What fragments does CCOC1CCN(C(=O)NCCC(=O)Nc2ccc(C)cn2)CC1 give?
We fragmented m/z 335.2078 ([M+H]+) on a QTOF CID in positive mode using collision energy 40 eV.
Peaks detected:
145.0766,"100" = C9H9N2+
109.0765,"97" = C6H9N2+
156.1025,"93" = C8H14NO2+
163.0875,"92" = C9H11N2O+
206.0933,"92" = C10H12N3O2+
128.0711,"64" = C6H10NO2+
84.0810,"56" = C5H10N+
92.0497,"47" = C6H6N+
CCS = 187.4
